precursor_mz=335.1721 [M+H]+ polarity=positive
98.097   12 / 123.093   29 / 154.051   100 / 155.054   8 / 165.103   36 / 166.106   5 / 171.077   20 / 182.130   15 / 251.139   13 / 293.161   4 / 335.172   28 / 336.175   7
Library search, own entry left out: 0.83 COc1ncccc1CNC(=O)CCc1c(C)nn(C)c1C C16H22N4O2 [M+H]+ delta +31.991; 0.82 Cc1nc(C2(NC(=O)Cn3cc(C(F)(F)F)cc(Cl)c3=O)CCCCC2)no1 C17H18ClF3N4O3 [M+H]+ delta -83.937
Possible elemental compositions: C9H19F5N8 (-1.4 ppm), C16H22N4O4 (+2.1 ppm), C14H21F3N4O2 (+9.5 ppm); 33 CHNOPSFCl formulas within 10 ppm
Neutral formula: C16H22N4O4
Product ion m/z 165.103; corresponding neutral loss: C7H10N2O3
Hydrogen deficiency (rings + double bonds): 8
Please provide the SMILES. Cc1nc(C2(NC(=O)CCN3C(=O)CCC3=O)CCCCC2)no1
Which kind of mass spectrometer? Bruker timsTOF Pro 2
Collision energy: 20 eV
CCS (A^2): 176.1
